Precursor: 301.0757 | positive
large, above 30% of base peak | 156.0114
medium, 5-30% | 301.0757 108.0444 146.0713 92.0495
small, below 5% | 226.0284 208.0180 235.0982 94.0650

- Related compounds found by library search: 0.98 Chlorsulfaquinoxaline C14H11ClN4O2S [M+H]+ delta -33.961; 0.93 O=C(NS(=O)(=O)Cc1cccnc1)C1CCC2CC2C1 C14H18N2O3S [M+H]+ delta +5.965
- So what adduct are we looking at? [M+H]+
- Monoisotopic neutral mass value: 300.0681
- Which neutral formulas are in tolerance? C14H9F5N2 (-0.6 ppm), C14H12N4O2S (+1.1 ppm), C10H15ClF2N2O4 (-1.4 ppm), C11H19ClFO4P (-3.1 ppm), C11H10F2N4O4 (+4.7 ppm); 25 CHNOPSFCl formulas within 5 ppm
- Which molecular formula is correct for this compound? C14H12N4O2S
- Can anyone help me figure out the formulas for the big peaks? 156.0114 C6H6NO2S+; 146.0713 C8H8N3+; 92.0495 C6H6N+
- What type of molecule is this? Benzodiazines
- Name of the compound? sulfaquinoxaline
- Structure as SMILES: S(=O)(=O)(Nc1cnc2ccccc2n1)c1ccc(N)cc1
- Which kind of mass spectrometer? Orbitrap ID-X
- Which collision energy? NCE 20%
